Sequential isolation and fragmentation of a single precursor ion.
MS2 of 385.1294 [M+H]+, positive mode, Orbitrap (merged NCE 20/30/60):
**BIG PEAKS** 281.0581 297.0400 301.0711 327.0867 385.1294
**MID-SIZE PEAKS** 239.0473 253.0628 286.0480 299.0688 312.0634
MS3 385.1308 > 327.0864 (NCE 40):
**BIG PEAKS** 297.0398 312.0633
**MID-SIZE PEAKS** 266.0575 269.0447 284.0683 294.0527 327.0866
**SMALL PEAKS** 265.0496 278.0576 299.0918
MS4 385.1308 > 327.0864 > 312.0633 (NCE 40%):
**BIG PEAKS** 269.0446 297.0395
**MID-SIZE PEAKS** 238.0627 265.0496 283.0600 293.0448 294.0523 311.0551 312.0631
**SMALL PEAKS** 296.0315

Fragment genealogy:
C21H21O7+ -(C3H6O)-> C18H15O6+ -(CH3)-> C17H12O6+
{"formula": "C21H20O7", "smiles": "COc1c2c(c(O)c3c(=O)c4c(OC)cccc4oc13)C1CCCC(C)(O2)O1"}
